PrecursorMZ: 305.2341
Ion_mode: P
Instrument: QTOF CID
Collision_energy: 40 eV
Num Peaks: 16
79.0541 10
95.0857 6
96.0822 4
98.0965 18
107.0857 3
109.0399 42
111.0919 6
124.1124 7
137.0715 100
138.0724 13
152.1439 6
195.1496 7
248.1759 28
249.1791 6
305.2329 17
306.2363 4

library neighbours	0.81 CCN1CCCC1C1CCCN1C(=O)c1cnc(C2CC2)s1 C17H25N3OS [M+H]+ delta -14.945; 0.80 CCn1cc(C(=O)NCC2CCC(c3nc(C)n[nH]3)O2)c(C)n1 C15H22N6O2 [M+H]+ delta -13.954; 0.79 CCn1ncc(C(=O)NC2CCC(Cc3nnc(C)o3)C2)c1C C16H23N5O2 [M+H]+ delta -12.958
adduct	[M+H]+
neutral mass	304.2263
candidate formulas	C17H28N4O (+1.7 ppm), C14H29FN4O2 (-2.1 ppm), C17H36S2 (+3.2 ppm), C15H33N2O2P (-3.8 ppm), C16H33ClN2O (-4.3 ppm); 8 CHNOPSFCl formulas within 10 ppm
formula	C17H28N4O
name	1-ethyl-1'-(1-ethyl-3-methyl-1H-pyrazole-5-carbonyl)-2,2'-bipyrrolidine
smiles	C(=O)(c1cc(C)nn1CC)N1CCCC1C1CCCN1CC
